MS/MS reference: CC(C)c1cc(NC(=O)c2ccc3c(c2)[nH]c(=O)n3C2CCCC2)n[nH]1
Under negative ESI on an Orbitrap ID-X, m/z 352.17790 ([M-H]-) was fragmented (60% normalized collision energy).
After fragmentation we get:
(132.03283 0.25) (C7H4N2O-),(133.04052 0.88) (C7H5N2O-),(134.03583 0.06) (C6H4N3O-),(134.07226 0.08) (C7H8N3-),(135.04395 0.06) (C6H5N3O-),(150.06713 1.00) (C7H8N3O-),(158.03583 0.05) (C8H4N3O-),(173.10864 0.04) (C11H13N2-),(201.10335 0.13) (C12H13N2O-),(266.10546 0.05) (C14H12N5O-),(282.10023 0.09) (C14H12N5O2-),(284.11533 0.07) (C14H14N5O2-)
